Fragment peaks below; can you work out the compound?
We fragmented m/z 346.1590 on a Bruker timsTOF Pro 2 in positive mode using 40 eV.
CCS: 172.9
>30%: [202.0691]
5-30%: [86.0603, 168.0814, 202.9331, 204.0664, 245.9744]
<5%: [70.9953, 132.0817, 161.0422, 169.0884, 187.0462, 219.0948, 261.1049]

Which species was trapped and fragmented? [M+H]+
Provide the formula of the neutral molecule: C18H23N3O2S
Proposed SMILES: O=C(CC1COCCN1)NCc1csc(CCc2ccccc2)n1
What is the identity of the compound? 2-(morpholin-3-yl)-N-{[2-(2-phenylethyl)-1,3-thiazol-4-yl]methyl}acetamide
